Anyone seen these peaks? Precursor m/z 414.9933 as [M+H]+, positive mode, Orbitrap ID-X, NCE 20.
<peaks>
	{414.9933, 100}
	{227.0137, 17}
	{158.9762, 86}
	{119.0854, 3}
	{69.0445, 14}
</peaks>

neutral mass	413.9860
formula	C18H14Cl4N2O
fragments	227.0137 C10H9Cl2N2+, 158.9762 C7H5Cl2+, 69.0445 C3H5N2+
class	Benzenoids > Benzene and substituted derivatives > Benzylethers
name	Miconazole
smiles	Clc1ccc(COC(Cn2ccnc2)c2ccc(Cl)cc2Cl)c(Cl)c1
